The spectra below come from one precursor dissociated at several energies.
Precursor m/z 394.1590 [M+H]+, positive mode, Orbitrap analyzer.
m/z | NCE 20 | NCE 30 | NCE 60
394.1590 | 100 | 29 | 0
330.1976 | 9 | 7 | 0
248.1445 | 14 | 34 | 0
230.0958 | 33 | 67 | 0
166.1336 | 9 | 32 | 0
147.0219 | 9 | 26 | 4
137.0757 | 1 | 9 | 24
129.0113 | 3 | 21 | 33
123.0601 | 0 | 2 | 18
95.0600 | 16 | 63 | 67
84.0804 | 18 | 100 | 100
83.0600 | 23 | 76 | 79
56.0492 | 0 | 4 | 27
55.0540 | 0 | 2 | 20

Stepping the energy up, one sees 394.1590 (C19H25FN3O3S+) lose its lead to 84.0804 (C5H10N+).
Question: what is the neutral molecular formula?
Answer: C19H24FN3O3S
Question: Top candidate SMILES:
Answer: N1(C(=O)CCc2ccc(F)c(C)c2)CCC(S(=O)(=O)c2nccn2C)CC1
